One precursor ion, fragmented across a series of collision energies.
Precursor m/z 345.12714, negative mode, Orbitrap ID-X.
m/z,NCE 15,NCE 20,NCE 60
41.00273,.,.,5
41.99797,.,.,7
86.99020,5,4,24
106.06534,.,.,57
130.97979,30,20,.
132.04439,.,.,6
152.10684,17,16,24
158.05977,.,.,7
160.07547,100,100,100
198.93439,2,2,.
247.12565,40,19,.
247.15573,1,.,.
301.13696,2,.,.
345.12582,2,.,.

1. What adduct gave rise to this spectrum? [M-H]-
2. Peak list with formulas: 160.07547 C10H10NO-; 152.10684 C9H14NO-; 130.97979 C4H3O3S-; 106.06534 C7H8N-; 86.99020 C3H3OS-
3. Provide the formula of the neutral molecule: C18H22N2O3S
4. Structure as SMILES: Cc1ccc(N=C2SC(CC(=O)O)C(=O)N2C2CCCCC2)cc1
